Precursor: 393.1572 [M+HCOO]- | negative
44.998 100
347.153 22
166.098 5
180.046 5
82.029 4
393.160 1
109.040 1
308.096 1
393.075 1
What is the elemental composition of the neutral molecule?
C17H21FN4O3
Major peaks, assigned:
347.153 C17H20FN4O3-, 180.046 C9H7FNO2-, 166.098 C8H12N3O-, 82.029 C4H4NO-
What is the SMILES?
c1(C2CN(C(=O)NCc3ccc(CO)c(F)c3)CCO2)cnn(C)c1
Instrument:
Orbitrap ID-X
Energy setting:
stepped or merged NCE 15/20/60
